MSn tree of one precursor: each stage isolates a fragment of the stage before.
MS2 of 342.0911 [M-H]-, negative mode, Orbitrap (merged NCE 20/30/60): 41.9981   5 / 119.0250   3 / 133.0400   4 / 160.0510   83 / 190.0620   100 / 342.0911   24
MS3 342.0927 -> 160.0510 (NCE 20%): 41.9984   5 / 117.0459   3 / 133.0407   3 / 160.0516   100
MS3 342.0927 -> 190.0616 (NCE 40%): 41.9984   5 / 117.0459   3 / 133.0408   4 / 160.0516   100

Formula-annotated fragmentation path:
C17H16N3O3S- -(C9H10O2S)-> C8H6N3O-
C17H16N3O3S- -(C8H8OS)-> C9H8N3O2-
What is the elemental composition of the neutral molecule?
C17H17N3O3S
SMILES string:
Cc1ccc(CCc2nc(-c3cc4c([nH]c3=O)CCOC4)no2)s1
